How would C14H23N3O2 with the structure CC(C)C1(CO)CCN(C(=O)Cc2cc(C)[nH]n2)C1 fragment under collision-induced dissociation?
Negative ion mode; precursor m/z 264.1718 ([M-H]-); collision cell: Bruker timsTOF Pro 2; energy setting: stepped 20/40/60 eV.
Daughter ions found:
>30% | 121.041 [C6H5N2O-]; 264.171 [C14H22N3O2-]
5-30% | 93.045 [C5H5N2-]; 95.061 [C5H7N2-]
